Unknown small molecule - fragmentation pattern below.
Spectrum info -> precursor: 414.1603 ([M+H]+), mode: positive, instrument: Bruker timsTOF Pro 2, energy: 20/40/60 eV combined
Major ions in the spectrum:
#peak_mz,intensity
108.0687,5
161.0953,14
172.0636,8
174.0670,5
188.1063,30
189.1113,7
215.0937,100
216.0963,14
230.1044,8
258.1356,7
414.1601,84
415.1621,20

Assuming [M+H]+, what neutral mass results? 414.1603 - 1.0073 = 413.1530 Da.
Elemental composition C20H23N5O3S (+2.1 ppm, RDBE 12), picked from 136 formulas within 10 ppm.
Annotated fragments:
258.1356 C13H16N5O+, loss of C7H8O2S
230.1044 C11H12N5O+, loss of C9H12O2S
215.0937 C11H11N4O+, loss of C9H13NO2S
The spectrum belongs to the C20H23N5O3S compound Cc1cc(C)n(-c2ccc(NC(=O)NCCS(=O)(=O)Cc3ccccc3)cn2)n1.
